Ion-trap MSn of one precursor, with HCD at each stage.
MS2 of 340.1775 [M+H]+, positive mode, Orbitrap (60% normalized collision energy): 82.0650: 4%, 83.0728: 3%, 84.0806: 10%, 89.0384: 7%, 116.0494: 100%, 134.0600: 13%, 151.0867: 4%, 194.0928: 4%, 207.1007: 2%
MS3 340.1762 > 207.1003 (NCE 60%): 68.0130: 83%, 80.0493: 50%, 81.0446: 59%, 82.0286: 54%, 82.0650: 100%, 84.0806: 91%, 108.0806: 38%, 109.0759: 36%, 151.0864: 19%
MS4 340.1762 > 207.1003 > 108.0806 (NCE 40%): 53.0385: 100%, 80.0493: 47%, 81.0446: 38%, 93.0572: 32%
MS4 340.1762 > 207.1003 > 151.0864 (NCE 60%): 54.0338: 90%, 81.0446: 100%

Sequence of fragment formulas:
C18H22N5O2+ -(C8H9N2)-> C10H13N3O2+
formula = C18H21N5O2
name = Alogliptin
smiles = Cn1c(=O)cc(N2CCCC(N)C2)n(Cc2ccccc2C#N)c1=O
